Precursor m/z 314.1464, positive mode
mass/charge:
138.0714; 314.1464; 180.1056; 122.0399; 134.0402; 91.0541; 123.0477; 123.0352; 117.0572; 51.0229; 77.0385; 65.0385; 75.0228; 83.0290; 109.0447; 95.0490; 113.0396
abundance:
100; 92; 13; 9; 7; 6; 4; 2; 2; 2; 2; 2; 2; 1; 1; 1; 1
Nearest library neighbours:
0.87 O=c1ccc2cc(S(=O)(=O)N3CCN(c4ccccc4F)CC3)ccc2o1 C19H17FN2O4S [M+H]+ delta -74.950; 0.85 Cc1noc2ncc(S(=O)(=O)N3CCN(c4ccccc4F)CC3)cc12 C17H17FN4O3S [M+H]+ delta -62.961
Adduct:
[M+H]+
Possible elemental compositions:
C18H17F2N3 (+0.2 ppm), C11H25FN3O2PS (+0.7 ppm), C13H23N5S2 (-1.2 ppm), C12H27NO4S2 (+3.1 ppm), C15H24ClN3S (+3.8 ppm); 16 CHNOPSFCl formulas within 5 ppm
What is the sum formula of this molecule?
C18H17F2N3
How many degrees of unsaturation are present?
11
What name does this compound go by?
3-fluoro-4-{[4-(2-fluorophenyl)piperazin-1-yl]methyl}benzonitrile
Enter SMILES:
N#Cc1ccc(CN2CCN(c3ccccc3F)CC2)c(F)c1
Which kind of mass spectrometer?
Orbitrap ID-X, MSn scans merged into one pseudo-MS2
Energy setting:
merged NCE 15/20/40/45/60
